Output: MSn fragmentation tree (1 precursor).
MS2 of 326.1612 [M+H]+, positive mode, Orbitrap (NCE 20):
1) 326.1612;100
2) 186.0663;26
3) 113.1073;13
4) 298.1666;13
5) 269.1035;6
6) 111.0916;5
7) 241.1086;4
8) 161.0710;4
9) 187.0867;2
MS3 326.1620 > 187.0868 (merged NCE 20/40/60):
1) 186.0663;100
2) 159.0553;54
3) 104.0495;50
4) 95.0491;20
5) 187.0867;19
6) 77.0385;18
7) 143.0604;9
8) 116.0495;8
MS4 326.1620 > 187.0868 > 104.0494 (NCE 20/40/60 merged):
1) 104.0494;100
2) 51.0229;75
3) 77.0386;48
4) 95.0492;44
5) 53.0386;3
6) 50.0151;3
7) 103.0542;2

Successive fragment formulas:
C17H20N5O2+ -(C6H9N3O)-> C11H11N2O+ -(C4H5NO)-> C7H6N+
Which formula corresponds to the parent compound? C17H19N5O2. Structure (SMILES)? n1(-c2ccc(C)cc2C(=O)N2CCN(C3CC3)C(=O)C2)cnnc1.
